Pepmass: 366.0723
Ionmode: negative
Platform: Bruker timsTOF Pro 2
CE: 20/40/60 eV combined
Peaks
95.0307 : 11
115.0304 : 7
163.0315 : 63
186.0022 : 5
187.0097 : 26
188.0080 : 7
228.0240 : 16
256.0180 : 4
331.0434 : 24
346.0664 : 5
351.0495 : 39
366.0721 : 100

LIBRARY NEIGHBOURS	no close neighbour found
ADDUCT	[M-H]-
FORMULA	C19H14FN3O2S
FRAGMENTS	351.0495 C18H10FN3O2S-; 331.0434 C18H9N3O2S-; 187.0097 C10H5NOS-
SMILES	COc1ccc(-c2csc(NC(=O)c3ccccc3F)n2)cc1CC#N
NAME	N-{4-[3-(cyanomethyl)-4-methoxyphenyl]-1,3-thiazol-2-yl}-2-fluorobenzamide
